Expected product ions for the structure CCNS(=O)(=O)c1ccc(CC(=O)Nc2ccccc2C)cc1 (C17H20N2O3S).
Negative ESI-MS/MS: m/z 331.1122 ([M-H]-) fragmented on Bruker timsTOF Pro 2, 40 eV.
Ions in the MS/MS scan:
m/z: 154.0096,106.0664,107.0052,90.0481,198.0596,63.9622,64.9698,146.0632,106.0421,146.0592,224.0359,224.0414
RA: 100,28,24,18,11,4,4,4,4,3,3,2
ion: C7H6O2S-,C7H8N-,C2H5NO2S-,C7H6-,C9H12NO2S-,O2S-,HO2S-,-,-,-,-,-
Collision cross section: 181.6
